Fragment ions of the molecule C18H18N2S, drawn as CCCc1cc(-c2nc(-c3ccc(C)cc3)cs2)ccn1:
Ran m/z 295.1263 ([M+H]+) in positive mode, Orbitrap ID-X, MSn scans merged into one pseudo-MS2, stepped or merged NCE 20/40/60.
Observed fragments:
high at m/z 295.127,266.088,148.034,147.026.
mid at m/z 265.080,115.054,104.062,103.054,91.054.
low at m/z 279.096,149.017,118.053,78.046,68.979,44.979.
